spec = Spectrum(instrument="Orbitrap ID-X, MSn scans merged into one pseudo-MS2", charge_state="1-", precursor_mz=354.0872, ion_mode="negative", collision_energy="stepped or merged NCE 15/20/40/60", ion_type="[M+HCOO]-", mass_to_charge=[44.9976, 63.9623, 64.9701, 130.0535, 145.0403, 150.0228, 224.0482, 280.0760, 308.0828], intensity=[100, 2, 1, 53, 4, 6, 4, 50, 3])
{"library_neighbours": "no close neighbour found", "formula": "C12H15N5O3S", "precursor_ion": "C13H16N5O5S-", "neutral_losses": "CH2O2 (formic acid from the adduct) to 308.0828", "smiles": "Cc1ccc(-n2cnnn2)c(S(=O)(=O)N2CCOCC2)c1"}
